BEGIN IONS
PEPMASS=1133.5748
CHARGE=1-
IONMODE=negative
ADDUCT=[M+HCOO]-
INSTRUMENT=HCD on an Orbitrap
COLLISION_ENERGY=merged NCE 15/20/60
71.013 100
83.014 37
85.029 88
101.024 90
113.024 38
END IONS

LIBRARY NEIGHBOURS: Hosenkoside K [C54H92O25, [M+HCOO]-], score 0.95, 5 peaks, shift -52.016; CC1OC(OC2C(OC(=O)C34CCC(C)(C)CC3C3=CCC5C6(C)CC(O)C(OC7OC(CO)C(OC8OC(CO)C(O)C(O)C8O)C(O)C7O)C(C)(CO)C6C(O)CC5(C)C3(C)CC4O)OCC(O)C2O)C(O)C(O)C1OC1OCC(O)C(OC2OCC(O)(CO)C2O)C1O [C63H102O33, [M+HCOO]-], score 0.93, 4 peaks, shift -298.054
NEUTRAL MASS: 1088.5767
FORMULA: C54H88O22
PRECURSOR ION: C55H89O24-
SMILES: CC1OC(OC2C(CO)OC(OC3C(O)C(CO)OC(OC4CCC5(C)C(CCC6(C)C5C=CC57OCC8(CCC(C)(C)CC85)C(O)CC67C)C4(C)CO)C3OC3OC(C)C(O)C(O)C3O)C(O)C2O)C(O)C(O)C1O
